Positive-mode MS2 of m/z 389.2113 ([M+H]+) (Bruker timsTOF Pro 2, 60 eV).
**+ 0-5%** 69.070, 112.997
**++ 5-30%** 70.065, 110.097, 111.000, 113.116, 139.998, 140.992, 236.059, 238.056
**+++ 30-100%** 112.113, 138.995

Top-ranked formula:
C21H29ClN4O
Enter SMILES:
CC1CCN(CC2CCCN(Cc3noc(-c4cccc(Cl)c4)n3)C2)CC1
What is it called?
1-[(1-{[5-(3-chlorophenyl)-1,2,4-oxadiazol-3-yl]methyl}piperidin-3-yl)methyl]-4-methylpiperidine
